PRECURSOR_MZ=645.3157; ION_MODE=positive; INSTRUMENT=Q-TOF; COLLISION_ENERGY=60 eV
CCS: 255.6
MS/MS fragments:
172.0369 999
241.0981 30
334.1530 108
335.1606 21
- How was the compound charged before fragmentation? [2M+Na]+
- Neutral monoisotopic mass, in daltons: 311.1634
- what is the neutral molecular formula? C18H21N3O2
- Assign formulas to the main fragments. 334.1530 C18H21N3NaO2+, 172.0369 C8H7NNaO2+
- Suggested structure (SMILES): CCN1CCN(C(=O)c2c(C)cc(C)[nH]c2=O)c2ccccc21
